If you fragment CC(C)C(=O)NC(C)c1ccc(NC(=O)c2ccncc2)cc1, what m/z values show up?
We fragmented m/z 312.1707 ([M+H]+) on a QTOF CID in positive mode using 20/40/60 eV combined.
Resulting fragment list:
major [> 30 %] at m/z 106.029 [C6H4NO+]	121.065	225.103 [C14H13N2O+].
moderate [5–30 %] at m/z 78.034 [C5H4N+].
minor [≤ 5 %] at m/z 77.039 [C6H5+]	93.070	103.054 [C8H7+].
